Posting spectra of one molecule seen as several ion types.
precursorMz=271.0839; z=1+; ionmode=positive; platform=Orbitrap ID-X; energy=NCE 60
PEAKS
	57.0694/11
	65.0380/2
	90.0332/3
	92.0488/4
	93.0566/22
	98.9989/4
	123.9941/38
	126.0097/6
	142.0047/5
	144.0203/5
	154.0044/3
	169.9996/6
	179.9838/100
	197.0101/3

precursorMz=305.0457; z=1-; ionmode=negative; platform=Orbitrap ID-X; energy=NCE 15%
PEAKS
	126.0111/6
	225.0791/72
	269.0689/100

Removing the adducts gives 270.0766 from 271.0839 as [M+H]+; 270.0763 from 305.0457 as [M+Cl]-.
formula: C12H15ClN2O3
fragments: from the [M+H]+ precursor, 179.9838 C8H3ClNO2+; 169.9996 C7H5ClNO2+; 93.0566 C6H7N+; 92.0488 C6H6N+; 57.0694 C4H9+
smiles: CC(C)(C)NC(=O)Nc1ccc(Cl)c(C(=O)O)c1
